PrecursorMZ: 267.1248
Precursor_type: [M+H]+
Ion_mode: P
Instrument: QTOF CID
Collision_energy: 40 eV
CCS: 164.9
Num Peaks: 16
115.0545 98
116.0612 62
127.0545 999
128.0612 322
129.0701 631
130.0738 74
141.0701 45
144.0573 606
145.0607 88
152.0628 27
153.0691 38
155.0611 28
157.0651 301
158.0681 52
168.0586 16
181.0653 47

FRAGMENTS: 157.0651 C11H9O+; 141.0701 C11H9+; 129.0701 C10H9+; 127.0545 C10H7+; 116.0612 C9H8+; 115.0545 C9H7+
FORMULA: C15H14N4O
RDBE: 11
GROUPS: benzene ring
SMILES: c1ccc2cc(OCc3nnnn3C3CC3)ccc2c1
